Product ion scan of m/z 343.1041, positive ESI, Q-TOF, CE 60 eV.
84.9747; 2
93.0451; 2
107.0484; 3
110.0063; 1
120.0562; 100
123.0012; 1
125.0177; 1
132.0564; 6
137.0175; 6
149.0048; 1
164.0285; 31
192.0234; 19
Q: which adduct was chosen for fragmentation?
[M+H]+
So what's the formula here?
C14H16F2N4O2S
Output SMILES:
c1(-c2cnn(C)c2)nc(C(=O)N2CCC(O)(C(F)F)CC2)cs1
Identified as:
4-(difluoromethyl)-1-[2-(1-methyl-1H-pyrazol-4-yl)-1,3-thiazole-4-carbonyl]piperidin-4-ol
